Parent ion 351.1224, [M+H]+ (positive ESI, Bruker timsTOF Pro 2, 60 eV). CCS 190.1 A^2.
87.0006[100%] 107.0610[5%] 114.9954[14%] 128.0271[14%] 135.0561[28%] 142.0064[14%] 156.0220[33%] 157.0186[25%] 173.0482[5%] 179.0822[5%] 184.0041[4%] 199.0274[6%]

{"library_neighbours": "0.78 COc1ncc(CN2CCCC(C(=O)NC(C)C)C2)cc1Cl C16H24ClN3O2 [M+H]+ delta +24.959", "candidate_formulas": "C16H19ClN4O3 (+1.6 ppm), C14H21ClF2N4S (+2.2 ppm), C22H22S2 (-3.3 ppm), C10H20F2N2O9 (+4.1 ppm); 103 CHNOPSFCl formulas within 10 ppm", "formula": "C16H19ClN4O3", "precursor_ion": "C16H20ClN4O3+", "fragments": "156.0220 C7H7ClNO+, 142.0064 C6H5ClNO+, 135.0561 C7H7N2O+", "smiles": "COc1ncc(CNC(=O)c2n[nH]c3c2CC(C)OC3C)cc1Cl"}
